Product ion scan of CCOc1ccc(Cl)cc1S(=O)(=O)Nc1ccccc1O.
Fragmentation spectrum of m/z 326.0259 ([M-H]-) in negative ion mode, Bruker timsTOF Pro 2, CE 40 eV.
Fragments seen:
Mass	I
126.996	999
111.001	205
155.027	55
218.989	21
CCS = 166.3
